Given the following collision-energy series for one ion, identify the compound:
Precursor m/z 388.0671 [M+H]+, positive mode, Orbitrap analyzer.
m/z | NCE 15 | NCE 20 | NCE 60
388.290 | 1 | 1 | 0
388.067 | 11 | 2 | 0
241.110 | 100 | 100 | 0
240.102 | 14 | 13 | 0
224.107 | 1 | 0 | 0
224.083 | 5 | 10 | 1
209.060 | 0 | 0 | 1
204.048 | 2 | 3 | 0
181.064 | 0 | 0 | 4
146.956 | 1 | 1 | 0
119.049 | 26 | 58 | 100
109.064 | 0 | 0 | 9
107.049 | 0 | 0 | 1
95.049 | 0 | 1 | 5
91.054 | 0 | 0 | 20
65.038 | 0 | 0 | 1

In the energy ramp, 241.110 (C15H15NO2+) starts as the base peak and 119.049 (C8H7O+) ends as it.
1. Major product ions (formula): 241.110 C15H15NO2+; 240.102 C15H14NO2+; 224.083 C15H12O2+; 119.049 C8H7O+; 91.054 C7H7+
2. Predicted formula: C19H17NO4S2
3. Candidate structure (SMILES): COc1ccc(N(C(=O)c2ccccc2C)S(=O)(=O)c2cccs2)cc1
